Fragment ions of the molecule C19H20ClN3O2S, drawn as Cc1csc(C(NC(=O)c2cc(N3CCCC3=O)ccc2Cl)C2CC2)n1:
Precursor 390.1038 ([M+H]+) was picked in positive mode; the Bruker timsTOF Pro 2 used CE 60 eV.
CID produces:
          MZ           RA   assignment
    137.0298        100.0      C7H7NS+
    150.0375         66.3      C8H8NS+
    152.0533         58.9     C8H10NS+
    112.0219         17.3      C5H6NS+
    119.0733          8.6       C8H9N+
    118.0651          7.5       C8H8N+
    194.0369          7.0   C10H9ClNO+
    136.0217          4.6      C7H6NS+
     80.0494          4.2       C5H6N+
     73.0106          3.9
    111.0263          3.2
    117.0572          2.9       C8H7N+
    222.0323          2.9  C11H9ClNO2+
CCS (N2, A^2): 192.4
